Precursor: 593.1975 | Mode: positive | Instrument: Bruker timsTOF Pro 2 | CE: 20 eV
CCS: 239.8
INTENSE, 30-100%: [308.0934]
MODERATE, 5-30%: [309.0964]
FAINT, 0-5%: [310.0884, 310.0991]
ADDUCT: [2M+Na]+
FORMULA: C13H19NO4S
FRAGMENTS: 308.0934 C13H19NNaO4S+
RDBE: 5
